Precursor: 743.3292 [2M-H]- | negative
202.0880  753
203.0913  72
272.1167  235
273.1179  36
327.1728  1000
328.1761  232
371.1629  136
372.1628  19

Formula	C20H24N2O5
Fragments	371.1629 C20H23N2O5-; 327.1728 C19H23N2O3-; 202.0880 C12H12NO2-
Rdbe	10
Smiles	CCCCN1C(=O)c2ccc(C(=O)N3CC(C(=O)O)CCC3C)cc2C1=O
Instrument	Bruker timsTOF Pro 2
Collision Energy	60 eV
Ccs	268.6
